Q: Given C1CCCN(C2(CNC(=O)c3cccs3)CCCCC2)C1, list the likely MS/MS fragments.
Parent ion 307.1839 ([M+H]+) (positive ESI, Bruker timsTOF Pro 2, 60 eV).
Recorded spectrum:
- Big peaks: 110.990 [C5H3OS+]
- Mid-size peaks: 67.054 [C5H7+], 82.995 [C4H3S+], 85.010 [C4H5S+], 86.096 [C5H12N+], 95.086 [C7H11+]
Ion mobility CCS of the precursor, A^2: 171.9
